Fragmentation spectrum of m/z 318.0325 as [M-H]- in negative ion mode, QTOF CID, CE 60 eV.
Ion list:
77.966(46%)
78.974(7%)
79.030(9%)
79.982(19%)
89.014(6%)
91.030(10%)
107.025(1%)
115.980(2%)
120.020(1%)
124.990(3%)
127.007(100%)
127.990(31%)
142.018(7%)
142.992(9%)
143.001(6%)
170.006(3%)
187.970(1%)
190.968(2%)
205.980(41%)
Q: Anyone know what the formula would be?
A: C11H14ClN3O4S
Q: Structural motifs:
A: carboxylic acid, aniline nitrogen, sulfonamide, pyridine, aryl chloride
Q: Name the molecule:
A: 2-(2-amino-5-chloropyridine-3-sulfonamido)-2-cyclopropylpropanoic acid
Q: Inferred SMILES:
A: CC(NS(=O)(=O)c1cc(Cl)cnc1N)(C(=O)O)C1CC1
